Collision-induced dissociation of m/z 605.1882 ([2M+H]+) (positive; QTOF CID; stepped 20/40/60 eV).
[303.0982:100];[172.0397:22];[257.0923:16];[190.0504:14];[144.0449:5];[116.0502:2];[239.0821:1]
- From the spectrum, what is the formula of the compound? C15H14N2O5
- Unsaturation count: 10
- Annotated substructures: carboxylic acid; amide; benzene ring; pyridine
- Please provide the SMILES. O=C(O)C1OCCC1NC(=O)c1cc(O)nc2ccccc12
